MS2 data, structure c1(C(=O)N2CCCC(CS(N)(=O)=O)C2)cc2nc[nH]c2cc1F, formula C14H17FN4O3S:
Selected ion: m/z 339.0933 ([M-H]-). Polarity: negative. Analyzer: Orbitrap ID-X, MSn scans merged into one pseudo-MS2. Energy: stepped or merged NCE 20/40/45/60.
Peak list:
{61.970 16 NOS-; 79.981 38 H2NO2S-; 134.029 32 C4H8NO2S-; 135.036 32 C7H4FN2-; 204.058 23 C10H7FN3O-; 258.104 75 C14H13FN3O-; 274.100 41; 339.093 100 C14H16FN4O3S-}
